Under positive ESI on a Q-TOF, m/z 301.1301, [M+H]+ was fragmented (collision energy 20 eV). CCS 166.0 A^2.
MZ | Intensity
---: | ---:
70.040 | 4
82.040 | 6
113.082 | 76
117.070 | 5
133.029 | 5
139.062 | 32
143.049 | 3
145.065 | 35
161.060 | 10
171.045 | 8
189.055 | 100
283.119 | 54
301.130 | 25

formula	C15H16N4O3
smiles	CN(Cc1nnc[nH]1)C(=O)C1(C)Cc2ccccc2C(=O)O1
